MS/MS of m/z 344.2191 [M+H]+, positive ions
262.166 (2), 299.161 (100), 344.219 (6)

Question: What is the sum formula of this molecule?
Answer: C17H25N7O
Question: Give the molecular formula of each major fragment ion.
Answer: 299.161 C15H19N6O+
Question: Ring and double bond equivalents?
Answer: 9
Question: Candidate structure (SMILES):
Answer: n1(C)cncc1C(C(=O)N1CCCC(c2ccnc(N)n2)C1)N(C)C
Question: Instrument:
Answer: Orbitrap ID-X
Question: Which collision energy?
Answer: 15% (normalized)
